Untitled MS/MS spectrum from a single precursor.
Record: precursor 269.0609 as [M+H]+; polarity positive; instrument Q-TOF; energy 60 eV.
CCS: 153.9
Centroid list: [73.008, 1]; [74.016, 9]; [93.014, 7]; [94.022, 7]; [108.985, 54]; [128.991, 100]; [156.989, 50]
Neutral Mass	268.0527
Fragments	128.991 C6H3ClF+; 94.022 C6H3F+; 93.014 C6H2F+
Formula	C11H10ClFN4O
Rdbe	8
Groups	amide; benzene ring; aryl fluoride; aryl chloride
Smiles	Cc1nc(NC(=O)c2c(F)cccc2Cl)n(C)n1
Name	2-chloro-N-(1,3-dimethyl-1H-1,2,4-triazol-5-yl)-6-fluorobenzamide
